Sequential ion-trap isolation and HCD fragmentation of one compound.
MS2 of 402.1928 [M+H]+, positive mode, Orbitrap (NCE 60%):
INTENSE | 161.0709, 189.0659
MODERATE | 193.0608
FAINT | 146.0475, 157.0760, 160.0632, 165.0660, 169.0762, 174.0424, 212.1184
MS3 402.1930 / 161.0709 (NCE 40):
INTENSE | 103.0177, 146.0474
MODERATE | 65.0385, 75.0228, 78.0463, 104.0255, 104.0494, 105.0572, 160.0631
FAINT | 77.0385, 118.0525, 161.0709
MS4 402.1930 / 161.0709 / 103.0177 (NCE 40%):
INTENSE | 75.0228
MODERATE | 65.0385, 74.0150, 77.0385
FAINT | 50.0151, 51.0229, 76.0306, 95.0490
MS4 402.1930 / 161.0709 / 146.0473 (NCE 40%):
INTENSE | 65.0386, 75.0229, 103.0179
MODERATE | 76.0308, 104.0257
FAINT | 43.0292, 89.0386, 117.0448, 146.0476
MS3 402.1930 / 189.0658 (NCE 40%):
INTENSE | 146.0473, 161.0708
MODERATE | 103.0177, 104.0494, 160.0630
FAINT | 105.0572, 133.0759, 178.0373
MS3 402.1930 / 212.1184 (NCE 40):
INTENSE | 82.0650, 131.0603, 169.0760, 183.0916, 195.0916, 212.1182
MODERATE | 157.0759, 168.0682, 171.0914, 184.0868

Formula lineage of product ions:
C23H24N5O2+, minus C14H15N3O gives C9H9N2O+, minus C2H6N2 gives C7H3O+
C23H24N5O2+, minus C14H15N3O gives C9H9N2O+, minus CH3 gives C8H6N2O+
C23H24N5O2+, minus C13H15N3 gives C10H9N2O2+
C23H24N5O2+, minus C10H10N2O2 gives C13H14N3+
{"formula": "C23H23N5O2", "smiles": "C1CN(C(=O)c2ccc3c(=O)n(C)n(C)c3c2)CCC1c1ccc2cccnc2n1"}
